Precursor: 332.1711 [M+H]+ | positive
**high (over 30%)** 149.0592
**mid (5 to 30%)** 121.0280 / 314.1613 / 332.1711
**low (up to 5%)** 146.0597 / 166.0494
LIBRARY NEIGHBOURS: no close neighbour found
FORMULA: C16H21N5O3
SMILES: CCOc1ccc(C(=O)NCc2nc(OC)nc(N(C)C)n2)cc1
INSTRUMENT: Orbitrap ID-X
COLLISION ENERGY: 30% (normalized)
